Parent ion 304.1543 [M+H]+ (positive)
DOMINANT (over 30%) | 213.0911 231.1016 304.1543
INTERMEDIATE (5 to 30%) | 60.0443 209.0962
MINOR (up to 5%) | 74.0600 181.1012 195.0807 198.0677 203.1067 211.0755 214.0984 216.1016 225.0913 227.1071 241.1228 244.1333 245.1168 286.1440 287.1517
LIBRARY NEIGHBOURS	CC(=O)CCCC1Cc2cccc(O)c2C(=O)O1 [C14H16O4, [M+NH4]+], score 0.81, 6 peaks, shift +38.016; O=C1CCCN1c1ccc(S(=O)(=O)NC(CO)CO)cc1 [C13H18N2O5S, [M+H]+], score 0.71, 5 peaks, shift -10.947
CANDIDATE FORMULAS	C17H21NO4 (-0.1 ppm), C11H22N5O3P (+3.3 ppm), C18H17N5 (-4.5 ppm), C10H18FN7O3 (+5.0 ppm); 14 CHNOPSFCl formulas within 5 ppm
FORMULA	C17H21NO4
CLASS	Amaryllidaceae alkaloids
NP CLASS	Alkaloids / Tyrosine alkaloids / Amarylidaceae alkaloids
SMILES	COc1ccc2c3c1OC1CC(O)C=CC31CC[N+](C)([O-])C2
NAME	Galanthamine N-Oxide
INSTRUMENT	Orbitrap ID-X
COLLISION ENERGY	30% (normalized)
